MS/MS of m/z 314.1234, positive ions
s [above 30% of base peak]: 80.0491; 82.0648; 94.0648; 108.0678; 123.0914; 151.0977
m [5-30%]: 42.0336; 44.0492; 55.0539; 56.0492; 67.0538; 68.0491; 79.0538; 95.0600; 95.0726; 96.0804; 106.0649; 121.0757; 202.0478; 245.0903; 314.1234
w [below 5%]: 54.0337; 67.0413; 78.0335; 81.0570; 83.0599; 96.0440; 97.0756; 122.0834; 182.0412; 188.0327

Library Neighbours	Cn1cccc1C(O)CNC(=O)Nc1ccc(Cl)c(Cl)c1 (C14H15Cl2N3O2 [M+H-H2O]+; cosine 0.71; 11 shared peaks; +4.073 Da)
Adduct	[M+H]+
Candidate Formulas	C8H20FN7OS2 (+2.1 ppm), C13H14F3N5O (+3.4 ppm), C13H17F2N5S (-3.7 ppm), C11H20FNO8 (-3.7 ppm), C12H25Cl2N3S (+4.8 ppm); 21 CHNOPSFCl formulas within 5 ppm
Formula	C13H14F3N5O
Precursor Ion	C13H15F3N5O+
Groups	tertiary amine; pyridine; trifluoromethyl
Smiles	N1(CCn2ccnn2)CC(Oc2cccc(C(F)(F)F)n2)C1
Instrument	Orbitrap ID-X
Collision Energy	NCE 30
